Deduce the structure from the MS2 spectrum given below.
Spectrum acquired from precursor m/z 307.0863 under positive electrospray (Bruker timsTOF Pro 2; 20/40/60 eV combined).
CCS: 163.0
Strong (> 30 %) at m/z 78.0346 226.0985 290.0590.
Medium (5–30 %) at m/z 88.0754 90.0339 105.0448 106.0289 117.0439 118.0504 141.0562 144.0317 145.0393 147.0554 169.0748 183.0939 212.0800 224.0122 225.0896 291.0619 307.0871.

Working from [M+H-H2O]+: M = 307.0863 + 17.0033 = 324.0896 Da.
For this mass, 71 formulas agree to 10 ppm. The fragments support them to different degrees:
C13H16N4O4S +1.1 ppm, 96%
C12H14FN6O2P -1.2 ppm, 90%
C13H14ClFN6O -1.8 ppm, 94%
C10H17FN4O5S -2.4 ppm, 92%
C9H15F2N6O3P -4.8 ppm, 90%
Note: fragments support C13H16N4O4S best. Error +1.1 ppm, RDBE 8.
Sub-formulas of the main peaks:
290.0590 C13H12N3O3S+, loss of ammonia (H3N)
226.0985 C13H12N3O+, loss of H3NO2S
224.0122 C8H6N3O3S+, loss of C5H9N
147.0554 C8H7N2O+, loss of C5H8N2O2S
145.0393 C8H5N2O+, loss of C5H10N2O2S
144.0317 C8H4N2O+, loss of C5H11N2O2S
117.0439 C7H5N2+, loss of C6H10N2O3S
90.0339 C6H4N+, loss of C7H11N3O3S
88.0754 C4H10NO+, loss of C9H5N3O2S
Product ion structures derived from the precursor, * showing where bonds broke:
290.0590 *C(CNC(=O)c1nc(S(*)(=O)=O)c2ccccn12)C1CC1
226.0985 *c1nc(C(=O)NCC(*)C2CC2)n2ccccc12
224.0122 *C(=O)c1nc(S(N)(=O)=O)c2ccccn12
147.0554 *C(=O)c1nc(*)c2ccccn12
We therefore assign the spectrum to O=S(N)(=O)c1nc(C(=O)NCC(O)C2CC2)n2ccccc12, a compound of formula C13H16N4O4S.
